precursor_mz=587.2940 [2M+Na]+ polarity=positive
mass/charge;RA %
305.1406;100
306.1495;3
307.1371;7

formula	C13H22N4OS
fragments	305.1406 C13H22N4NaOS+
instrument	Bruker timsTOF Pro 2
collision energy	40 eV
ccs	241.7
